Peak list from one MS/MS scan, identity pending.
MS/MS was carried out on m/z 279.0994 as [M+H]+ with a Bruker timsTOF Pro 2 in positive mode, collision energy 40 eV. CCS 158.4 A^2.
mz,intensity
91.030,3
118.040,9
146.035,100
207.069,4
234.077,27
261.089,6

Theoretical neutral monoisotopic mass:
278.0916
Best-matching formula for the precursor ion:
C14H11N6O+
Write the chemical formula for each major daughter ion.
261.089 C14H9N6+, 146.035 C7H4N3O+, 118.040 C6H4N3+
Observed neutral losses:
H2O (water) to 261.089
Provide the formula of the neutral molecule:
C14H10N6O
Number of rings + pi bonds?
13
Connectivity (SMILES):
c1ccn2ncc(C(=O)Nc3cccc4cn[nH]c34)c2n1
